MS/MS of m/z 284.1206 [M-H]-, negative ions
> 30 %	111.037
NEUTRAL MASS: 285.1277
CANDIDATE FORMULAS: C16H16FN3O (+0.5 ppm), C13H17F2N3O2 (-3.5 ppm), C10H18F3N3O3 (-7.5 ppm), C12H22ClF2NO2 (-9.9 ppm); 22 CHNOPSFCl formulas within 10 ppm
FORMULA: C16H16FN3O
SMILES: O=C(NCC1CC1c1ccccc1)Nc1ccncc1F
INSTRUMENT: Bruker timsTOF Pro 2
COLLISION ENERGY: 20 eV
CCS: 170.8
